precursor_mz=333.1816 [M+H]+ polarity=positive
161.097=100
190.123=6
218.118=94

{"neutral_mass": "332.1736", "formula": "C18H24N2O4", "smiles": "CC1CC(NC(=O)CNC(=O)c2ccc(C(C)(C)C)cc2)C(=O)O1", "instrument": "Bruker timsTOF Pro 2", "collision_energy": "20 eV", "ccs": "191.1"}
